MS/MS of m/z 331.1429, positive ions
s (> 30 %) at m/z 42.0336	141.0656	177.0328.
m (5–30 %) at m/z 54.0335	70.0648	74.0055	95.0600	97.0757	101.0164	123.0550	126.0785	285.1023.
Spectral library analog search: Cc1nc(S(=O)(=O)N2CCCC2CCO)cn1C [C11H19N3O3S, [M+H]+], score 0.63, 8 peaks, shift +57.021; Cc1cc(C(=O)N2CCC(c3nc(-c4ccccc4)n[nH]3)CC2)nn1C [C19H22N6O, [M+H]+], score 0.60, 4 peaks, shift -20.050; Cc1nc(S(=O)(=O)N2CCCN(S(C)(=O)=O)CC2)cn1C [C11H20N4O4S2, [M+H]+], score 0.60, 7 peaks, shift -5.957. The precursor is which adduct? [M+H]+. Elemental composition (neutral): C13H22N4O4S. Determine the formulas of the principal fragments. 177.0328 C5H9N2O3S+, 141.0656 C6H9N2O2+, 42.0336 C2H4N+. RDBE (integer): 5. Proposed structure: CCOC(=O)N1CCCN(S(=O)(=O)c2cn(C)c(C)n2)CC1. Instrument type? Orbitrap ID-X. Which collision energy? NCE 60%.
